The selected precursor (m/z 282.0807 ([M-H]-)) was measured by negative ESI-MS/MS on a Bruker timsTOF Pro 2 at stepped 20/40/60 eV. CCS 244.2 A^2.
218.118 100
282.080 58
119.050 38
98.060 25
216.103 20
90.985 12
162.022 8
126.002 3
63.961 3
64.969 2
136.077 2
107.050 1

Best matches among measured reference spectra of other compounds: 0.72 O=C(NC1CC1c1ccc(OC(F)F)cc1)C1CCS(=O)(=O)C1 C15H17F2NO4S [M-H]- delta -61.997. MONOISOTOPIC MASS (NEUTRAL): 283.0878. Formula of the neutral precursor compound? C13H17NO4S. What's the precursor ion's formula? C13H16NO4S-. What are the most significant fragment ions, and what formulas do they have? 218.118 C13H16NO2-, 119.050 C8H7O-, 98.060 C5H8NO-. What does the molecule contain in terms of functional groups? amide; sulfone; phenol; benzene ring. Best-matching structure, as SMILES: O=C(NCCc1ccccc1O)C1CCS(=O)(=O)C1.
